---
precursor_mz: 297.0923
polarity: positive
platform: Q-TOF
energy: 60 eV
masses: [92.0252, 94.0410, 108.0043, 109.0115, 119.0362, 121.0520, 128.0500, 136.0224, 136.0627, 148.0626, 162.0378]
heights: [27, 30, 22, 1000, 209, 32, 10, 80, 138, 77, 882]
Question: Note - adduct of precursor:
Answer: [M+H]+
Question: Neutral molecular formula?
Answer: C14H12N6S
Question: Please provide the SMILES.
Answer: c1ccc2sc(CCNc3ncnc4nc[nH]c34)nc2c1
